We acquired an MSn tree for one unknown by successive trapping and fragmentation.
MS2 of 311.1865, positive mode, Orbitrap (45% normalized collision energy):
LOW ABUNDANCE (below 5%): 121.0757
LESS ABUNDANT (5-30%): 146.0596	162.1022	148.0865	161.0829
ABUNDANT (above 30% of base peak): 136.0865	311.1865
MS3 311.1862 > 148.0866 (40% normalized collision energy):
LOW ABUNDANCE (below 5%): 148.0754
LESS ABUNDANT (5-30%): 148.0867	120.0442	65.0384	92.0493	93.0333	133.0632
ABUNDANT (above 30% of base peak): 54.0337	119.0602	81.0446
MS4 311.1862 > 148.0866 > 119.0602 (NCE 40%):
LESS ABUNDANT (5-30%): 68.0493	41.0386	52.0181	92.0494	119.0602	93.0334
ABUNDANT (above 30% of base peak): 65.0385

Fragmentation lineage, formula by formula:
C18H23N4O+ -(C10H13NO)-> C8H10N3+ -(CH3N)-> C7H7N2+
Which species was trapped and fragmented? [M+H]+. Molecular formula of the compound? C18H22N4O. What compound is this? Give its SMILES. c1cccc(N2CCN(c3ccnc(C4CC4)n3)CC2)c1OC. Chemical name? 2-cyclopropyl-4-[4-(2-methoxyphenyl)piperazin-1-yl]pyrimidine.
